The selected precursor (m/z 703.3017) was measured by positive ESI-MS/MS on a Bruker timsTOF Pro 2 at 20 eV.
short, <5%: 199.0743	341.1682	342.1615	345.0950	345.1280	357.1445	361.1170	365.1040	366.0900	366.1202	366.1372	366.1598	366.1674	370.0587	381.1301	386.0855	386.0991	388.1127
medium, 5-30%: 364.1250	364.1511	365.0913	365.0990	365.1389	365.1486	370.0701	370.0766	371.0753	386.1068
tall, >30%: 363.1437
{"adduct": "[2M+Na]+", "formula": "C17H25ClN2O3"}
